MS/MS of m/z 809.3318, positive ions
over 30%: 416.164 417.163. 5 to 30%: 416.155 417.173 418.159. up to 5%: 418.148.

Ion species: [2M+Na]+. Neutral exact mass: 393.1722. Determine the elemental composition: C19H27N3O4S. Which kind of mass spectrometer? Bruker timsTOF Pro 2. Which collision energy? 60 eV. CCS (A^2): 265.9.
